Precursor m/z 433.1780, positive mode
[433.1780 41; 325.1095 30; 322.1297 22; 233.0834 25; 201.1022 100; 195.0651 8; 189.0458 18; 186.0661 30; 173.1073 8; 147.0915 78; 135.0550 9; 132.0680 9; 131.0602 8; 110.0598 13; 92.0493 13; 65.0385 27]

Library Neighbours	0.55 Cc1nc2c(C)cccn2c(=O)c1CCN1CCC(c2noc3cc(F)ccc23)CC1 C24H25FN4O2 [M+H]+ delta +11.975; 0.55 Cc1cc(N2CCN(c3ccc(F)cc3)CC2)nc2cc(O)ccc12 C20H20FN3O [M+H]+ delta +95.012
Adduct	[M+H]+
Formula	C23H21FN6O2
Fragments	325.1095 C17H14FN4O2+, 201.1022 C12H13N2O+, 186.0661 C10H8N3O+, 147.0915 C9H11N2+, 65.0385 C5H5+
Rdbe	16
Smiles	Cc1cccc(NC(=O)C2CCCN(c3ncnc4onc(-c5ccc(F)cc5)c34)C2)n1
Instrument	Orbitrap ID-X, MSn scans merged into one pseudo-MS2
Collision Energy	stepped or merged NCE 20/30/40/60
